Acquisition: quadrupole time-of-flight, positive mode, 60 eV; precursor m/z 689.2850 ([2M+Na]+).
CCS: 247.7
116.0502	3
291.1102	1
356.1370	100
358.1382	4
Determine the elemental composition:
C20H19N3O2
Peak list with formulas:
356.1370 C20H19N3NaO2+, 116.0502 C8H6N+
What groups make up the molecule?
amide; lactam; nitrile; benzene ring
Proposed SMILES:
CN1CC(C(=O)N(C)Cc2cccc(C#N)c2)c2ccccc2C1=O
